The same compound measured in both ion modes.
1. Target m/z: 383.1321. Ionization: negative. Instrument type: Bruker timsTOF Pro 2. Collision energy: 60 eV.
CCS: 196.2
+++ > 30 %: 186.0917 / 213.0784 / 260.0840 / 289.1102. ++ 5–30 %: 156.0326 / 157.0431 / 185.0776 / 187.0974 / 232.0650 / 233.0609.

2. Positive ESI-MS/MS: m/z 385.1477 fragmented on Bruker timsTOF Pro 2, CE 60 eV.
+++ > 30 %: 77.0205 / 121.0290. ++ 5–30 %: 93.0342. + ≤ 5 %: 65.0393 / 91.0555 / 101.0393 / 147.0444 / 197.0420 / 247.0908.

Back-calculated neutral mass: 384.1394 from 383.1321 as [M-H]-, 384.1404 from 385.1477 as [M+H]+.
Formula: C20H18F2N4O2
Fragments: from the [M-H]- precursor, 213.0784 C11H9N4O-, 186.0917 C12H12NO-
Smiles: CCc1n[nH]c(-c2ccccc2NC(=O)c2ccc(OC3CC3(F)F)cc2)n1
